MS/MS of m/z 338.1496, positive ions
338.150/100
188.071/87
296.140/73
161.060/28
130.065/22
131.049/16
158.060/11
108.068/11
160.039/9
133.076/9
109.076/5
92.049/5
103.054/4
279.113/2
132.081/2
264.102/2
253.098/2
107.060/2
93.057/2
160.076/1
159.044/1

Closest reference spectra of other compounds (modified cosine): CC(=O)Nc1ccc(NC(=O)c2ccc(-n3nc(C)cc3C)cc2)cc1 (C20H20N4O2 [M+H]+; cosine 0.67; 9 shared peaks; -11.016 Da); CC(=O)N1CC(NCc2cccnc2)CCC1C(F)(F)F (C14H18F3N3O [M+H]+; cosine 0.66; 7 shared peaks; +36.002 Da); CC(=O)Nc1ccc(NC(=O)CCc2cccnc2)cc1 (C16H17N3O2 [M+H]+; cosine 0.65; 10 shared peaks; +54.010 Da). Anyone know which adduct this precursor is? [M+H]+. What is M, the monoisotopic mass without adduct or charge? 337.1426. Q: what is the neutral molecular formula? C19H19N3O3. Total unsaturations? 12. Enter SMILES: CC(=O)N1N=C(c2ccc(N)cc2)c2cc3c(cc2CC1C)OCO3. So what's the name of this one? Talampanel. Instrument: Orbitrap ID-X. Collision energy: stepped or merged NCE 20/45/60.
